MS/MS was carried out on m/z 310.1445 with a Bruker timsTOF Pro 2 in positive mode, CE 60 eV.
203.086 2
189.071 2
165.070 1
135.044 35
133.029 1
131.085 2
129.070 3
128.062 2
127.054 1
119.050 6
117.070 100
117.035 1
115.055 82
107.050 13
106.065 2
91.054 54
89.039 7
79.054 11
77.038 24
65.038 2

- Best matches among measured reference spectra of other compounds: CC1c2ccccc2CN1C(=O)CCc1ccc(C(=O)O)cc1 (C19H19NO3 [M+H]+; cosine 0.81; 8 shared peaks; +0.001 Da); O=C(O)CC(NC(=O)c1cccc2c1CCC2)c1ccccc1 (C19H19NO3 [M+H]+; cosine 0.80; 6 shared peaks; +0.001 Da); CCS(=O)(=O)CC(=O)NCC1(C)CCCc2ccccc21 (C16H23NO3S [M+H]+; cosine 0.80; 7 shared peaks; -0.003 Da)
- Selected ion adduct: [M+H]+
- Monoisotopic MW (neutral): 309.1365
- Candidate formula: C19H19NO3
- Give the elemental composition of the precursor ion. C19H20NO3+
- Which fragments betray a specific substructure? 91.054 = benzyl/tropylium; 77.038 = phenyl
- What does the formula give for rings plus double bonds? 11
- Key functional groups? carboxylic acid, amide, benzene ring
- Best-matching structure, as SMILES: O=C(CC1CCc2ccccc21)NCc1cccc(C(=O)O)c1
- Compound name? 3-{[2-(2,3-dihydro-1H-inden-1-yl)acetamido]methyl}benzoic acid
